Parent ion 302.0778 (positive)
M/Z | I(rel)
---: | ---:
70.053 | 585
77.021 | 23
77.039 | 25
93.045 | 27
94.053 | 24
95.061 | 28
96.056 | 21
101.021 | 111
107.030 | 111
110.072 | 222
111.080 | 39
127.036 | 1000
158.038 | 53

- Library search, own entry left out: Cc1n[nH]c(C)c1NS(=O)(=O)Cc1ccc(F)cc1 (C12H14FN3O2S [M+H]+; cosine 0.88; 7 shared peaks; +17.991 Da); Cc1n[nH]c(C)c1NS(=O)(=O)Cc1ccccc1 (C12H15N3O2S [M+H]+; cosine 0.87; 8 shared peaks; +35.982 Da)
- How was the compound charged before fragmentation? [M+H]+
- Molecule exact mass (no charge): 301.0697
- Candidate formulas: C14H17ClFNOS (+0.6 ppm), C15H7N7O (-2.3 ppm), C12H13F2N3O2S (+2.9 ppm), C6H14Cl2FN9 (-9.3 ppm); 46 CHNOPSFCl formulas within 10 ppm
- State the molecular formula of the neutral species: C12H13F2N3O2S
- Fragment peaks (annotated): 158.038 C5H8N3OS+; 127.036 C7H5F2+; 110.072 C5H8N3+; 107.030 C7H4F+
- Which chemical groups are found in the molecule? sulfonamide; benzene ring; pyrazole; aryl fluoride
- Output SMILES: Cc1n[nH]c(C)c1NS(=O)(=O)Cc1c(F)cccc1F
- Substance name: 1-(2,6-difluorophenyl)-N-(3,5-dimethyl-1H-pyrazol-4-yl)methanesulfonamide
- Instrument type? Bruker timsTOF Pro 2
- Collision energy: 60 eV
- CCS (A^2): 165.6
